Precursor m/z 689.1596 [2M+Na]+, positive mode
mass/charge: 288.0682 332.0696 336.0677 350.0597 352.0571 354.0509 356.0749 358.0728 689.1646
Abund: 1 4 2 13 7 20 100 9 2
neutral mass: 333.0846
formula: C14H17F2NO4S
instrument: Bruker timsTOF Pro 2
collision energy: stepped 20/40/60 eV
ccs: 244.8
